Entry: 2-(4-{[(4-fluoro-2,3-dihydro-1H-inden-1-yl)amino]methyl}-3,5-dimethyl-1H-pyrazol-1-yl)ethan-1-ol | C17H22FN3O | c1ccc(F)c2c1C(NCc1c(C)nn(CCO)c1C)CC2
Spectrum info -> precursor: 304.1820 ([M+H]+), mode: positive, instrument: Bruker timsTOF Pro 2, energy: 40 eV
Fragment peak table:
ProductMz  INTENSITY  Annotation
68.050  0.023  C4H6N+
82.066  0.075
109.076  0.705  C6H9N2+
135.061  0.093  C9H8F+
135.092  0.096  C8H11N2+
141.103  0.024  C7H13N2O+
153.103  1.000  C8H13N2O+
